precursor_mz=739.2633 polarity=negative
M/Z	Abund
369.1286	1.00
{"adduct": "[2M-H]-", "formula": "C20H22N2O3S", "instrument": "Bruker timsTOF Pro 2", "collision_energy": "20 eV", "ccs": "256.6"}
